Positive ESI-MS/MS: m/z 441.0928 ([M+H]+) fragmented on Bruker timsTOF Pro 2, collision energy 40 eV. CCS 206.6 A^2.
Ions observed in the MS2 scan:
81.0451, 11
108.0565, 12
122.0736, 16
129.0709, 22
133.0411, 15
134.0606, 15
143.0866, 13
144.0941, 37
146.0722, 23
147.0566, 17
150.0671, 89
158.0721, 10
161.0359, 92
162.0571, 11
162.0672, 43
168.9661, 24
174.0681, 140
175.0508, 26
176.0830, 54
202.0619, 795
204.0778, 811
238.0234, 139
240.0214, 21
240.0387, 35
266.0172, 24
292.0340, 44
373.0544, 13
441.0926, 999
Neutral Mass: 440.0848
Precursor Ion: C21H22BrN4O2+
Fragments: 238.0234 C11H13BrN+; 204.0778 C10H10N3O2+; 202.0619 C10H8N3O2+; 174.0681 C9H8N3O+; 161.0359 C8H5N2O2+
Formula: C21H21BrN4O2
Rdbe: 13
Groups: amide, benzene ring, pyridine, piperidine, pyrazole, aryl bromide
Smiles: c1cc(Br)cc(C2CCN(C(=O)c3ccc(=O)n(-c4cnn(C)c4)c3)CC2)c1
